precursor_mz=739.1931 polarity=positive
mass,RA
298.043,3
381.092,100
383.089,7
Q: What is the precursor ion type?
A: [2M+Na]+
Q: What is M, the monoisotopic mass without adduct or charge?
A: 358.1012
Q: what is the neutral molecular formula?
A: C16H15FN6OS
Q: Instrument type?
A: Bruker timsTOF Pro 2
Q: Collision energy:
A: stepped 20/40/60 eV
Q: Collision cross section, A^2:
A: 257.0
